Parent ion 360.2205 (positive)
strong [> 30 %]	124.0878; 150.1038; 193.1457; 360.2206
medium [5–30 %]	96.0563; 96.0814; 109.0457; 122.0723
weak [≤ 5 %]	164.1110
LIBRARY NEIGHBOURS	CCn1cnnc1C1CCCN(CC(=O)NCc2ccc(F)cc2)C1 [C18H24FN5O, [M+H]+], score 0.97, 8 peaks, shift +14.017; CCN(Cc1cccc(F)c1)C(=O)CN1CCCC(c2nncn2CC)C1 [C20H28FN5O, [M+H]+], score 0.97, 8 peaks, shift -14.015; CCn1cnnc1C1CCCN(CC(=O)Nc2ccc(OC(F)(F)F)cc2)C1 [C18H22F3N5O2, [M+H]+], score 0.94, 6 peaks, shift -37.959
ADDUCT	[M+H]+
NEUTRAL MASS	359.2121
CANDIDATE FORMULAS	C17H31FN3O2P (-1.6 ppm), C19H26FN5O (+3.0 ppm), C15H31F2NO6 (+3.6 ppm), C16H32F3NO2S (+7.3 ppm), C13H31F2N5O2S (-9.5 ppm); 28 CHNOPSFCl formulas within 10 ppm
FORMULA	C19H26FN5O
PRECURSOR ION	C19H27FN5O+
DIAGNOSTIC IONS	109.0457 = fluorobenzyl
RDBE	9
SMILES	CCn1cnnc1C1CCCN(CC(=O)N(C)Cc2ccc(F)cc2)C1
INSTRUMENT	Bruker timsTOF Pro 2
COLLISION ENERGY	stepped 20/40/60 eV
CCS	189.8
